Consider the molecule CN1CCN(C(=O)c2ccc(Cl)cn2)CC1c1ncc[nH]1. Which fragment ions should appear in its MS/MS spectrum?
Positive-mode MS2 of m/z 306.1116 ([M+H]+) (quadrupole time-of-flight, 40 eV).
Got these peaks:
83.0615   5 <C4H7N2+>
97.0769   7 <C5H9N2+>
98.0846   100 <C5H10N2+>
111.9956   3 <C5H3ClN+>
139.9904   2 <C6H3ClNO+>
195.0325   5 <C9H8ClN2O+>
238.0750   24 <C11H13ClN3O+>
CCS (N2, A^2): 167.9
